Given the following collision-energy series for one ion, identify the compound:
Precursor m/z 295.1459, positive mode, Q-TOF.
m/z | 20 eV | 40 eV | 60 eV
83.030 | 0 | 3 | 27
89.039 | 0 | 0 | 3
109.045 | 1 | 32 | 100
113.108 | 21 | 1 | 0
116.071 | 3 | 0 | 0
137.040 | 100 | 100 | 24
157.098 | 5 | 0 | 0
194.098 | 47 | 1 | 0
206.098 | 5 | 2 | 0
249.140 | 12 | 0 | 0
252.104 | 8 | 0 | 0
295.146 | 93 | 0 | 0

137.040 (C8H6FO+) dominates at low energy and 109.045 (C7H6F+) at high energy.
- What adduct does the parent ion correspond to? [M+H]+
- Identify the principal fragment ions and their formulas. 249.140 C14H18FN2O+, 194.098 C11H13FNO+, 137.040 C8H6FO+, 113.108 C6H13N2+, 109.045 C7H6F+
- MolecularFormula: C15H19FN2O3
- Structure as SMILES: Cc1cc(C(=O)N2CCCN(CC(=O)O)CC2)ccc1F
